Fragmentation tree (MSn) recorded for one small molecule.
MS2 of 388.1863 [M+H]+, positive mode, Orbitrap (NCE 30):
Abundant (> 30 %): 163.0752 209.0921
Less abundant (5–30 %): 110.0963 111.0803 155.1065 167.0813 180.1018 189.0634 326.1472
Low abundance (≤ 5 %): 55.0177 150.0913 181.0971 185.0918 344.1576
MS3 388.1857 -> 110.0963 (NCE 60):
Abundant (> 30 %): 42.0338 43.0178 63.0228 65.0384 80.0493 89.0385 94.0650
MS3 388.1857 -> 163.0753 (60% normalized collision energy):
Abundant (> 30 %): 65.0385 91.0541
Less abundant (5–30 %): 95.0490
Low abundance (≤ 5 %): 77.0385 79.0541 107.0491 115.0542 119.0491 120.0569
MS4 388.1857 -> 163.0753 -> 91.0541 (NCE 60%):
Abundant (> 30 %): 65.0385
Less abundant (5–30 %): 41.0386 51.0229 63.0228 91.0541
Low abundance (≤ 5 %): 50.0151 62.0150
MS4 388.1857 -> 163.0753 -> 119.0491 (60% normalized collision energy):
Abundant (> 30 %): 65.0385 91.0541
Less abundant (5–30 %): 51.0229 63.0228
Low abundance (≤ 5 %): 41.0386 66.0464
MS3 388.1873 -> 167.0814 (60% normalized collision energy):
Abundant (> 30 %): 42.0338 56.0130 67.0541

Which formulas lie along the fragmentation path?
C20H26N3O5+ -(C13H14N2O5)-> C7H12N+
C20H26N3O5+ -(C10H15N3O3)-> C10H11O2+ -(C3H4O2)-> C7H7+
C20H26N3O5+ -(C10H15N3O3)-> C10H11O2+ -(C2H4O)-> C8H7O+
C20H26N3O5+ -(C12H15NO3)-> C8H11N2O2+
{"formula": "C20H25N3O5", "smiles": "O=C(CCN1C(=O)NC2(CCCC2)C1=O)NCCc1ccc2c(c1)OCCO2"}
